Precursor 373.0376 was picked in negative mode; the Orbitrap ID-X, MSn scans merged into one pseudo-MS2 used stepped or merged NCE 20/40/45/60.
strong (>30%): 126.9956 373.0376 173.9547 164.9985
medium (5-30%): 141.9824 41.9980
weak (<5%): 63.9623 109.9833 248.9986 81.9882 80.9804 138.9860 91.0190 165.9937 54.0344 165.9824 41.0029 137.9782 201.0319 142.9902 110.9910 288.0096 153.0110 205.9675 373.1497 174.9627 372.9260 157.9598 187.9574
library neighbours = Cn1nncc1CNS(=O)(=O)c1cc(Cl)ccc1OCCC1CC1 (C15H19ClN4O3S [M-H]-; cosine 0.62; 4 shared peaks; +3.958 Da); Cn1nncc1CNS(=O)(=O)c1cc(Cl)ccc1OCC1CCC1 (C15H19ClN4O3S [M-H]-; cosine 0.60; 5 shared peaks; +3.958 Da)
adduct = [M-H]-
candidate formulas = C13H15ClN4O5S (-0.8 ppm), C19H13ClF2N2S (-1.9 ppm), C20H8F2N4S (+2.9 ppm), C14H15F5O2S2 (+4.0 ppm), C22H6F4N2 (-4.9 ppm); 91 CHNOPSFCl formulas within 5 ppm
formula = C13H15ClN4O5S
fragments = 248.9986 C9H10ClO4S-; 173.9547 C6H3ClO2S-; 126.9956 C6H4ClO-; 63.9623 O2S-; 41.9980 CNO-
diagnostic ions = 41.9980 = cyanate
groups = amide, methoxy, sulfonamide, benzene ring, aryl chloride
smiles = COCCOc1ccc(Cl)cc1S(=O)(=O)NC(=O)c1cnnn1C
